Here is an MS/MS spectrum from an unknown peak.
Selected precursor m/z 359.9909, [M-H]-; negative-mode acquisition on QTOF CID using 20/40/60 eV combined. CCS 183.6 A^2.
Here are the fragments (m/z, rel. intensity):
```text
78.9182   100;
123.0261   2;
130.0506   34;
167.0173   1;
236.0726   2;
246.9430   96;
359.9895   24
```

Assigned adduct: [M-H]-. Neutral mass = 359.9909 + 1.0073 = 360.9982 Da.
Elemental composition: C13H16BrNO4S, -0.5 ppm, RDBE 6.
Diagnostic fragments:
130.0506 C5H8NO3-, loss of C8H7BrOS
78.9182 Br-, loss of C13H15NO4S; bromide
Annotation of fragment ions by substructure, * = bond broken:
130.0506 *N1CCOCC1C(=O)O
Formula C13H16BrNO4S - structure O=C(O)C1COCCN1C(=O)CCCc1ccc(Br)s1.
